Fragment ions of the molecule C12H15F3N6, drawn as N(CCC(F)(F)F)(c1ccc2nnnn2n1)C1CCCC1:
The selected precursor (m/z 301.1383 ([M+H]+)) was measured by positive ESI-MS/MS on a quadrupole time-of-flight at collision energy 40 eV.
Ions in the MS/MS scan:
strong (>30%): m/z 150.053 [C6H7F3N+]; 233.077 [C7H8F3N6+]
medium (5-30%): m/z 122.097; 130.048 [C6H6F2N+]; 152.068 [C6H9F3N+]; 176.070
weak (<5%): m/z 80.037; 301.138 [C12H16F3N6+]
